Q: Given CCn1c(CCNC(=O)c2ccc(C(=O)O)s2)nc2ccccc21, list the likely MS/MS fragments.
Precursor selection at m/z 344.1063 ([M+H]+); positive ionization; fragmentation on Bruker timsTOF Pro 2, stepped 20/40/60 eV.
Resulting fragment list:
strong (>30%): 344.107 [C17H18N3O3S+] 173.108 [C11H13N2+] 145.076 [C9H9N2+]
medium (5-30%): 158.084 [C10H10N2+] 154.980 [C6H3O3S+] 132.068 [C8H8N2+] 92.049
weak (<5%): 157.076 [C10H9N2+] 131.061 [C8H7N2+] 119.061 [C7H7N2+] 110.990 [C5H3OS+]
